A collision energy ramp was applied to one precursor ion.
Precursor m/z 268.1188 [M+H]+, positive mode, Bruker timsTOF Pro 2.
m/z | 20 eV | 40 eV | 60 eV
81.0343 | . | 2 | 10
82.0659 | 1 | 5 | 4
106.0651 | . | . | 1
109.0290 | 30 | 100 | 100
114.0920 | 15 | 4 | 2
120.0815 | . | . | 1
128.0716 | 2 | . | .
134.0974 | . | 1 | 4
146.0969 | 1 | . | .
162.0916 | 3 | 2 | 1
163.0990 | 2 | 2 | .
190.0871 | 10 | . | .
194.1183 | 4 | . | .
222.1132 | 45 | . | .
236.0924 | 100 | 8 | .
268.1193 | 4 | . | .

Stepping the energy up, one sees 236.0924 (C12H14NO4+) lose its lead to 109.0290 (C6H5O2+).
Write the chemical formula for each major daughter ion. 236.0924 C12H14NO4+; 222.1132 C12H16NO3+; 114.0920 C6H12NO+; 109.0290 C6H5O2+. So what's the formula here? C13H17NO5. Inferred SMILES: COCC1(C(=O)O)CCCN1C(=O)c1occc1C.
